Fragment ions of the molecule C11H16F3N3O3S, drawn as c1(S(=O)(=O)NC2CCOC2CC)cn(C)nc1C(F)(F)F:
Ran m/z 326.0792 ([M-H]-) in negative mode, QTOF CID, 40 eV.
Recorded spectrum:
63.963 ... 4.0
77.966 ... 7.2
106.004 ... 3.1
109.022 ... 8.9
112.078 ... 5.4
129.027 ... 2.8
133.008 ... 2.1
134.010 ... 2.7
149.033 ... 100.0
212.995 ... 7.7
228.007 ... 27.1
326.079 ... 10.3
